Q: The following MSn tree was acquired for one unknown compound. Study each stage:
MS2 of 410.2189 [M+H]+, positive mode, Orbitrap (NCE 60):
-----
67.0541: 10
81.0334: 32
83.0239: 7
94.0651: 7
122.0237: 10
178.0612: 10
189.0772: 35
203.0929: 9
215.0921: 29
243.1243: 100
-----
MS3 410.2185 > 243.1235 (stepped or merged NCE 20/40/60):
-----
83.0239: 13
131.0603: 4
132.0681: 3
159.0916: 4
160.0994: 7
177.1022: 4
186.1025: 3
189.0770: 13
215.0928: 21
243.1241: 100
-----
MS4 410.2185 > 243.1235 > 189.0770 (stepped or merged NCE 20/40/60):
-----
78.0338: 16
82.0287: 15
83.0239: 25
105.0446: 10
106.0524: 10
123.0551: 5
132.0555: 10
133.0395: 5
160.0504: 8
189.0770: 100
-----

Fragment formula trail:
C22H28N5O3+ -(C9H13NO2)-> C13H15N4O+ -(C4H6)-> C9H9N4O+
Formula	C22H27N5O3
Smiles	Cc1noc(-c2ccc(N3CCCC(C(=O)NC(C)CCc4ccco4)C3)nc2)n1
